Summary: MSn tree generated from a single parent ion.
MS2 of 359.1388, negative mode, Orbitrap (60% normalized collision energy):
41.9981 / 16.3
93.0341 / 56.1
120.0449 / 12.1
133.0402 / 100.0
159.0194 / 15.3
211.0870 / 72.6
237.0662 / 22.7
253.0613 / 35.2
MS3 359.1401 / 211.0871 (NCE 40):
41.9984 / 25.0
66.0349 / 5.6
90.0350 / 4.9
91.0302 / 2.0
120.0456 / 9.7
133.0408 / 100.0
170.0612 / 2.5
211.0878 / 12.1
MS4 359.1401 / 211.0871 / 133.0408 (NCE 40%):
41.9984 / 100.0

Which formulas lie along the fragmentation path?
C22H19N2O3-, minus C9H8O2 gives C13H11N2O-, minus C6H6 gives C7H5N2O-
ADDUCT	[M-H]-
FORMULA	C22H20N2O3
SMILES	CCOc1ccccc1C(=O)Nc1cccc(NC(=O)c2ccccc2)c1
